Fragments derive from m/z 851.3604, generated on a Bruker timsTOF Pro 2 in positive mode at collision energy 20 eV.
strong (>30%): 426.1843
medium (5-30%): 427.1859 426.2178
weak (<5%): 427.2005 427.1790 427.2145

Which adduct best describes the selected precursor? [2M+H]+. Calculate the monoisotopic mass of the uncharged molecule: 425.1773. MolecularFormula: C23H27N3O3S. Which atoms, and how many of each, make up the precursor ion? C46H55N6O6S2+.
